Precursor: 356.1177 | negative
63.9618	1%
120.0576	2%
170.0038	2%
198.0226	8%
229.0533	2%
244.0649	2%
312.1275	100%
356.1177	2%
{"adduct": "[M-H]-", "candidate_formulas": "C16H23NO6S (+1.0 ppm), C14H25F2NO3S2 (+1.6 ppm), C18H20N3O3P (+2.1 ppm), C9H20F5N5O2S (-2.3 ppm), C9H18ClF2N9O2 (+2.7 ppm); 36 CHNOPSFCl formulas within 5 ppm", "formula": "C16H23NO6S", "precursor_ion": "C16H22NO6S-", "fragments": "312.1275 C15H22NO4S-; 198.0226 C8H8NO3S-", "neutral_losses": "CO2 (carbon dioxide) to 312.1275", "groups": "carboxylic acid; methoxy; sulfonamide; benzene ring; piperidine", "smiles": "O=S(=O)(c1ccc(OCCOC)c(C)c1)N1CCCC(C(=O)O)C1", "instrument": "Orbitrap ID-X", "collision_energy": "30% (normalized)"}
